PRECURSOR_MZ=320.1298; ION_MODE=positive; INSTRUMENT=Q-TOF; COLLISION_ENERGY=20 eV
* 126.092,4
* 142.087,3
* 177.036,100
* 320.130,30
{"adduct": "[M+H]+", "candidate_formulas": "C17H18FNO4 (+1.7 ppm), C10H21N7OS2 (-7.4 ppm), C10H23F2N3O2S2 (+8.0 ppm); 45 CHNOPSFCl formulas within 10 ppm", "formula": "C17H18FNO4", "precursor_ion": "C17H19FNO4+", "fragments": "177.036 C10H6FO2+; 142.087 C7H12NO2+; 126.092 C7H12NO+", "name": "1-(6-fluoro-2H-chromene-3-carbonyl)-3-methylpiperidine-4-carboxylic acid", "smiles": "CC1CN(C(=O)C2=Cc3cc(F)ccc3OC2)CCC1C(=O)O"}
